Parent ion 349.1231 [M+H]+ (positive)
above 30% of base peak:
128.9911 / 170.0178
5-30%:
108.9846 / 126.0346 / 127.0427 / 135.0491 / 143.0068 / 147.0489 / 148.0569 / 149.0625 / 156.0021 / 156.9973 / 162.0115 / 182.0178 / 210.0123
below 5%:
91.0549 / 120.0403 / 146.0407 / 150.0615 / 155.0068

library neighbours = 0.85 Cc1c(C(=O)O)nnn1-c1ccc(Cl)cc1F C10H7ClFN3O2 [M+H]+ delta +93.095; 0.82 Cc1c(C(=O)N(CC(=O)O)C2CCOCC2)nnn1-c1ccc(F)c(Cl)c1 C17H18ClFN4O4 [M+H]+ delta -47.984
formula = C17H18ClFN4O
smiles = Cc1c(C(=O)NCC2(C3CC3)CC2)nnn1-c1ccc(Cl)cc1F
instrument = Bruker timsTOF Pro 2
collision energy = 60 eV
ccs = 182.7
